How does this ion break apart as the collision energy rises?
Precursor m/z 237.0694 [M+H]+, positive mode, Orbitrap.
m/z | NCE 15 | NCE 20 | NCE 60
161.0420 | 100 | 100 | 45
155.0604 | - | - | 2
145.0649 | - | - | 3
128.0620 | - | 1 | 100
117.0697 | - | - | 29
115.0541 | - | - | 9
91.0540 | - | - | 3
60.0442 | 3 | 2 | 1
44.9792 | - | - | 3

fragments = 161.0420 C10H9S+
formula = C11H12N2O2S
smiles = CC(c1cc2ccccc2s1)N(O)C(N)=O
name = Zileuton
